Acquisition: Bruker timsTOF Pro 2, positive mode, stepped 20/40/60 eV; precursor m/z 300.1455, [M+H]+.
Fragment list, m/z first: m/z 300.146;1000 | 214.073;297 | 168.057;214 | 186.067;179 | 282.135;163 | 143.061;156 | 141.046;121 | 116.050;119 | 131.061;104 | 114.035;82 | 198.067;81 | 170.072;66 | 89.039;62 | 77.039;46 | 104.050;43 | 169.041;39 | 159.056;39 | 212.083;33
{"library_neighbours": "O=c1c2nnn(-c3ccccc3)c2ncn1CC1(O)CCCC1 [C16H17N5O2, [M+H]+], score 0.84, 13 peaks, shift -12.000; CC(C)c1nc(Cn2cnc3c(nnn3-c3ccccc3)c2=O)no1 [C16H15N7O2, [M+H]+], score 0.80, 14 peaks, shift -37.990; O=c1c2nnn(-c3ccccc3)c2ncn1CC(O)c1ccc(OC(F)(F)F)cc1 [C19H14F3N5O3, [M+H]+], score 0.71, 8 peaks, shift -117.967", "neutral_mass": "299.1382", "formula": "C15H17N5O2", "diagnostic_ions": "77.039 = phenyl", "smiles": "CC(C)C(O)Cn1cnc2c(nnn2-c2ccccc2)c1=O"}
